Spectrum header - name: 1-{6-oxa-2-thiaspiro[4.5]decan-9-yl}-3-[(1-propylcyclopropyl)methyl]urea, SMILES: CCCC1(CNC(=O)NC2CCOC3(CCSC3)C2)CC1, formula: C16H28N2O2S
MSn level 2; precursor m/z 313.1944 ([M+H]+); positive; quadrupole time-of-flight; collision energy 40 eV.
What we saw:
mass	Relative intensity	assignment
74.0605	25	C3H8NO+
77.0392	17	C6H5+
79.0546	14	C6H7+
85.0115	10	C4H5S+
91.0546	9	C7H7+
93.0702	45	C7H9+
95.0862	15	C7H11+
97.0110	39	C5H5S+
97.1014	12	C7H13+
103.0548	7
105.0703	100	C8H9+
111.0268	22	C6H7S+
113.0425	23	C6H9S+
114.1281	87	C7H16N+
127.0579	22	C7H11S+
139.0580	48	C8H11S+
156.0845	10	C8H14NS+
157.0687	35	C8H13OS+
157.1338	11	C8H17N2O+
174.0960	20	C8H16NOS+
Collision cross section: 177.8
